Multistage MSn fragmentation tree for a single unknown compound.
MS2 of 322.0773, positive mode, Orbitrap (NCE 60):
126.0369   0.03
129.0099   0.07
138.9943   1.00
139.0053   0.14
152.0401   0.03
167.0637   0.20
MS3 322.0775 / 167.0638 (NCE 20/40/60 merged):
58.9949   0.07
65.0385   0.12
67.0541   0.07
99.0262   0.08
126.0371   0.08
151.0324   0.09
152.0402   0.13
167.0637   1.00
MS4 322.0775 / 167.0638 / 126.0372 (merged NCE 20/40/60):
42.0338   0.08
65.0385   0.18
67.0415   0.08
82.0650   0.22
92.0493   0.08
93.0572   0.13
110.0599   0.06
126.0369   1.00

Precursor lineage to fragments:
C15H17ClN3OS+, minus C7H6ClNO gives C8H11N2S+, minus C2H3N gives C6H8NS+
- Which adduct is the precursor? [M+H]+
- Assigned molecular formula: C15H16ClN3OS
- Structure, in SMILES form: Cc1nnc(C2CCCN(C(=O)c3ccc(Cl)cc3)C2)s1
